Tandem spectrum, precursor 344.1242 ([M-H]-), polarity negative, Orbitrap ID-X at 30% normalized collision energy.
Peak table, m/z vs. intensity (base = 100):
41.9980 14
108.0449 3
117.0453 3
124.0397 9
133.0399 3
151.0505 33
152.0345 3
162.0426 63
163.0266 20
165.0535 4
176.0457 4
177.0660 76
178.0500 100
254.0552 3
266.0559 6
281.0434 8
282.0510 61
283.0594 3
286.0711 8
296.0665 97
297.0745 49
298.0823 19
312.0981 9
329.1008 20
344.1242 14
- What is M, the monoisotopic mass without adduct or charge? 345.1325
- Precursor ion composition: C17H18N3O5-
- Fragment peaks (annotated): 296.0665 C15H10N3O4-, 178.0500 C9H8NO3-, 177.0660 C9H9N2O2-
- Give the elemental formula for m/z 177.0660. C9H9N2O2-
- To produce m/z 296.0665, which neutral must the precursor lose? C2H8O
- Do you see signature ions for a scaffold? 41.9980 = cyanate
- Composition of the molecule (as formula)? C17H19N3O5
- Anyone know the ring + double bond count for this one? 10
- Present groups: amide; methoxy; benzene ring; pyridine
- Which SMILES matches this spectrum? COc1cc(OC)c(OC)cc1C=NNC(=O)c1ccc(=O)n(C)c1
